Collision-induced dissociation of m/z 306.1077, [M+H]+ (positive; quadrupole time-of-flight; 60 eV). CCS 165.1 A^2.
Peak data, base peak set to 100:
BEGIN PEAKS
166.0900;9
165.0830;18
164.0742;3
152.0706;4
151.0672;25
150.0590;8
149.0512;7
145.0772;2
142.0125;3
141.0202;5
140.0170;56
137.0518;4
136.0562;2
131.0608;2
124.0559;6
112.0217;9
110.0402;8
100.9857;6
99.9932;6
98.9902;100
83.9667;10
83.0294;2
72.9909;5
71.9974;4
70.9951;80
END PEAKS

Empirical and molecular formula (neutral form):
C15H16FN3OS
What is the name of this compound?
4-(2,5-dimethyl-1,3-thiazole-4-carbonyl)-6-fluoro-1-methyl-1,2,3,4-tetrahydroquinoxaline
Top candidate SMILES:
Cc1nc(C(=O)N2CCN(C)c3ccc(F)cc32)c(C)s1
